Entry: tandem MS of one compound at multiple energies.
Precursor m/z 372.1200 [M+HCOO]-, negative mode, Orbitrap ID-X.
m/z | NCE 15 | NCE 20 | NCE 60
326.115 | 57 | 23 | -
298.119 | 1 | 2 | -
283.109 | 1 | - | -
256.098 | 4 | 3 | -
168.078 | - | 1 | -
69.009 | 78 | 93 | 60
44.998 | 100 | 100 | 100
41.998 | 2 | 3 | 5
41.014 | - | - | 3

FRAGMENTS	326.115 C17H16N3O4-, 69.009 C2HN2O-
FORMULA	C17H17N3O4
SMILES	O=C(Cc1coc2ccccc12)NC1(c2ncon2)CCOCC1
